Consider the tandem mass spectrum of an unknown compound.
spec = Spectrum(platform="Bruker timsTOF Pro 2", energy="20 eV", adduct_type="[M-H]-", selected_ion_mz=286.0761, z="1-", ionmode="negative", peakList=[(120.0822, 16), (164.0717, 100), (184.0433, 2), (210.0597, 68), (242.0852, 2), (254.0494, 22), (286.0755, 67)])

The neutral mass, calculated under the [M-H]- assumption, is 286.0761 + 1.0073 = 287.0834 Da.
Of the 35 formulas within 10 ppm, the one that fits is C12H17NO5S (+2.2 ppm, RDBE 5).
Interpreting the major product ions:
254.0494 C11H12NO4S-, loss of methanol (CH4O)
210.0597 C10H12NO2S-, loss of C2H4O3
164.0717 C9H10NO2-, loss of C3H6O3S
120.0822 C8H10N-, loss of C4H6O5S
Substructure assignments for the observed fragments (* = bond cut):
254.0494 *CCS(=O)(=O)Nc1cc(C)c(C)cc1C(=O)O
210.0597 *CCS(=O)(=O)Nc1cc(C)c(C)cc1*
164.0717 *Nc1cc(C)c(C)cc1C(=O)O
120.0822 *Nc1cc(C)c(C)cc1*
The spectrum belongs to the C12H17NO5S compound C(COC)S(=O)(=O)Nc1cc(C)c(C)cc1C(=O)O.
